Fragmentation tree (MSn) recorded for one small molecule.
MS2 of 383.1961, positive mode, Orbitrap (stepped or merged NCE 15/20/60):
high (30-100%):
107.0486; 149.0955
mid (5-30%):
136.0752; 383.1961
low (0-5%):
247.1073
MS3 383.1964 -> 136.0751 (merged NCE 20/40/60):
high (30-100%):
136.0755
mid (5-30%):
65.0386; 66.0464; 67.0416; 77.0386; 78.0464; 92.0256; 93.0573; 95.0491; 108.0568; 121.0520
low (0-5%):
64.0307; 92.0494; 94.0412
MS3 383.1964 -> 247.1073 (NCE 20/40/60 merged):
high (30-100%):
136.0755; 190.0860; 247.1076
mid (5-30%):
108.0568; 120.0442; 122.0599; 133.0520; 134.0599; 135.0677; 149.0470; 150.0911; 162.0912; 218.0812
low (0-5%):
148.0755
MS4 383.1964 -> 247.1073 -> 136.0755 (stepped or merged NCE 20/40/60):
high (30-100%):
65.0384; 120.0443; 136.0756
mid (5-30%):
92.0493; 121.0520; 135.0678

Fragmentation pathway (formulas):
C22H27N2O4+ -(C14H17NO3)-> C8H10NO+
C22H27N2O4+ -(C9H12O)-> C13H15N2O3+ -(C5H5NO2)-> C8H10NO+
{"adduct": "[M+H]+", "formula": "C22H26N2O4", "smiles": "CCCOc1ccc(CNC(=O)C2CC(=O)N(c3ccc(OC)cc3)C2)cc1"}
